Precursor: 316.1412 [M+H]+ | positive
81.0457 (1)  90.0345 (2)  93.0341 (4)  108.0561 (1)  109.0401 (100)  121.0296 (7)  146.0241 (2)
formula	C15H17N5O3
smiles	Cn1nccc1C(=O)Nc1ccc(C(=O)NCCC(N)=O)cc1
instrument	Bruker timsTOF Pro 2
collision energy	60 eV
